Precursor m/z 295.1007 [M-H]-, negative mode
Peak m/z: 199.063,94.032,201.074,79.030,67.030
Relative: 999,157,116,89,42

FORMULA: C16H13FN4O
FRAGMENTS: 199.063 C10H7N4O-, 79.030 C4H3N2-
RDBE: 12
SMILES: Fc1ccc(Oc2ccc(NCc3cncnc3)nc2)cc1
INSTRUMENT: Bruker timsTOF Pro 2
COLLISION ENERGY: 40 eV
CCS: 172.6
